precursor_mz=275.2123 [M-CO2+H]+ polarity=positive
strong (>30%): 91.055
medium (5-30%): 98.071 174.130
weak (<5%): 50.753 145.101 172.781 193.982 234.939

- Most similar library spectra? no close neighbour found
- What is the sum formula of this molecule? C18H26N2O3
- For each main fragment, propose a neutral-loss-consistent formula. 145.101 C11H13+, 98.071 C6H10O+, 91.055 C7H7+
- Proposed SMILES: COc1cccc2c1CCN(CC(O)CN1CCCC1=O)CC2
- Name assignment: 1-[2-hydroxy-3-(6-methoxy-2,3,4,5-tetrahydro-1H-3-benzazepin-3-yl)propyl]pyrrolidin-2-one
- Which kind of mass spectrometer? Bruker timsTOF Pro 2
- CE: 40 eV
- CCS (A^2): 165.5
